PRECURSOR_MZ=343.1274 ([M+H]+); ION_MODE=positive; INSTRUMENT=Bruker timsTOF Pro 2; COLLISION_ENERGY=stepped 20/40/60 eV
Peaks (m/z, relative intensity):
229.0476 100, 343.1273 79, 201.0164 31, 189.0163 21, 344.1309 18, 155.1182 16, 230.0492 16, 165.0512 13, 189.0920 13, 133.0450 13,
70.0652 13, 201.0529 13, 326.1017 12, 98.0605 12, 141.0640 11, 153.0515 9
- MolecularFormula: C16H17F3N2O3
- Assigned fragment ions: 229.0476 C11H8F3O2+, 201.0164 C9H4F3O2+, 189.0163 C8H4F3O2+
- Report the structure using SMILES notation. C=CCOc1ccc(C(F)(F)F)cc1C(=O)NC1CCC(=O)NC1
